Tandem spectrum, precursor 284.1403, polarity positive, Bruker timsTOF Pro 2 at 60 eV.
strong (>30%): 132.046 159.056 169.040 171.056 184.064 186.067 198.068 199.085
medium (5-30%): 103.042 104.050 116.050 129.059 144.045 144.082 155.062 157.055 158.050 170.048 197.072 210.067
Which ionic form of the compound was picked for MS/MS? [M+H]+. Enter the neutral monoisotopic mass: 283.1321. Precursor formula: C16H18N3O2+. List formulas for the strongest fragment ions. 198.068 C11H8N3O+, 186.067 C10H8N3O+, 171.056 C10H7N2O+, 170.048 C10H6N2O+, 169.040 C10H5N2O+. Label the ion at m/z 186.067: C10H8N3O+. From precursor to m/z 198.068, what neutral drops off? C5H10O. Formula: C16H17N3O2. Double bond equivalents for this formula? 10. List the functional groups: aniline nitrogen, benzene ring, morpholine, furan, pyrimidine. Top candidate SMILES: CC1CN(c2ncnc3c2oc2ccccc23)CC(C)O1.
